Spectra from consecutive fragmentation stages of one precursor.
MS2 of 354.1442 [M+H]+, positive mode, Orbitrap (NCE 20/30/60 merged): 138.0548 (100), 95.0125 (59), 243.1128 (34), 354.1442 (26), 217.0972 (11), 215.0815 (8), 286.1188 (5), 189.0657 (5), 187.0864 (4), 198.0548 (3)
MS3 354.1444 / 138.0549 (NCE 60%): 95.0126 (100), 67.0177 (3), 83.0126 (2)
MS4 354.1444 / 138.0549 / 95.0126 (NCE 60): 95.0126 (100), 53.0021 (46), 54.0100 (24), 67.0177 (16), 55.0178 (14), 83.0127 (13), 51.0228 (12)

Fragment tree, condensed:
C19H20N3O4+, minus C12H12N2O2 gives C7H8NO2+, minus C2H5N gives C5H3O2+
Formula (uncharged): C19H19N3O4. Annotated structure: c1cc(OCC)ccc1-c1ccc(=O)n(CCNC(=O)c2ccco2)n1.
